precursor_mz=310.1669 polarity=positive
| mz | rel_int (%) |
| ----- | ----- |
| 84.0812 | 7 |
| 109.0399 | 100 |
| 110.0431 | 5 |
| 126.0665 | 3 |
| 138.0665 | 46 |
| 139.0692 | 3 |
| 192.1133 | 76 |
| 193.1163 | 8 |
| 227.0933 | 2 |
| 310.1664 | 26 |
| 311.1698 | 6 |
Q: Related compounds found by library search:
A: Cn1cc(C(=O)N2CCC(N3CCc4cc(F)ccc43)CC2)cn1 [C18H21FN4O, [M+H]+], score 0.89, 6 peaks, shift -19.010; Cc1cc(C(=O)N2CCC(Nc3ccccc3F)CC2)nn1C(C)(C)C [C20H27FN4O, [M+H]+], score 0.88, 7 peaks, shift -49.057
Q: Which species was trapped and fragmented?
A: [M+H]+
Q: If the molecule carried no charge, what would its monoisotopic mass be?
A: 309.1590
Q: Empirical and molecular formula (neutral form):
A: C17H19N5O
Q: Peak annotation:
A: 192.1133 C10H14N3O+, 138.0665 C6H8N3O+, 126.0665 C5H8N3O+, 109.0399 C5H5N2O+, 84.0812 C5H10N+
Q: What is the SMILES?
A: Cn1ccc(C(=O)N2CCC(Nc3ccccc3C#N)CC2)n1
Q: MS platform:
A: Bruker timsTOF Pro 2
Q: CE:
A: 20 eV
Q: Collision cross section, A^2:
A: 171.9
